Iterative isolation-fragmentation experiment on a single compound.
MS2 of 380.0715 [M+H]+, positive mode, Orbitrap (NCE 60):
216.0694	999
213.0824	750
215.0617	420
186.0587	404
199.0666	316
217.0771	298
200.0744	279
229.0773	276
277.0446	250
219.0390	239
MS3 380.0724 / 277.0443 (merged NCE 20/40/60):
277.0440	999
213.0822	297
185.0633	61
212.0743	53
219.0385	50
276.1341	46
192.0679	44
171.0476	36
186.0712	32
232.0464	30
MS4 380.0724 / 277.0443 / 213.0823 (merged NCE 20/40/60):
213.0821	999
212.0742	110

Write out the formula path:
C16H15FN3O5S+, minus C3H5NO3 gives C13H10FN2O2S+, minus O2S gives C13H10FN2+
FORMULA: C16H14FN3O5S
SMILES: COC(=O)CN1C(=O)N(c2ccc(C)c(F)c2)c2ncccc2S1(=O)=O
